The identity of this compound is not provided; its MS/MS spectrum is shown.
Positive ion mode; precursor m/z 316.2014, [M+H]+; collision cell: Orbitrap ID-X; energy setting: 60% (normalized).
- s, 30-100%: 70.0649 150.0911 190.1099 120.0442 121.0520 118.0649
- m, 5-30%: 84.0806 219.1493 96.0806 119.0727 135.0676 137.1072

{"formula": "C18H25N3O2", "groups": "lactam, methoxy, tertiary amine, aniline nitrogen, benzene ring, piperazine", "smiles": "COc1ccccc1N1CCN(C2CCN(C3CC3)C2=O)CC1", "name": "1-cyclopropyl-3-[4-(2-methoxyphenyl)piperazin-1-yl]pyrrolidin-2-one"}
